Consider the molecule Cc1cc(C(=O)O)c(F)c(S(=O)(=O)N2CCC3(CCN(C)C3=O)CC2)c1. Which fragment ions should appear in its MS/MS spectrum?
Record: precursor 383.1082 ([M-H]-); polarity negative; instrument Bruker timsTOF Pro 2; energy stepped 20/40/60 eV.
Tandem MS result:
63.963 [4]
64.971 [8]
231.081 [62]
337.124 [4]
339.119 [100]
Ion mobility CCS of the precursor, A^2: 185.9
